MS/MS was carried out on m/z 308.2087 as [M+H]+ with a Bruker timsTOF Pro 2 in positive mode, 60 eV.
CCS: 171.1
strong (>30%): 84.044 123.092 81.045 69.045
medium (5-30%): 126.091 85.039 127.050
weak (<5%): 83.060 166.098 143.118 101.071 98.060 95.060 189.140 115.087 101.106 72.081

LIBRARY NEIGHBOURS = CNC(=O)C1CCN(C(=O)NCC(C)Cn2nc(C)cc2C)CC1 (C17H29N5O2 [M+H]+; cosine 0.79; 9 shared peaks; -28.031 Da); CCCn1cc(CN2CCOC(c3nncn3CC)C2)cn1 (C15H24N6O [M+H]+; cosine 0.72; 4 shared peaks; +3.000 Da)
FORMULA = C15H25N5O2
FRAGMENTS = 126.091 C7H12NO+, 123.092 C7H11N2+, 84.044 C4H6NO+, 81.045 C4H5N2+, 69.045 C3H5N2+
GROUPS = lactam, urea, pyrazole
SMILES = CC(CNC(=O)NC1CC(=O)N(C(C)C)C1)Cn1cccn1
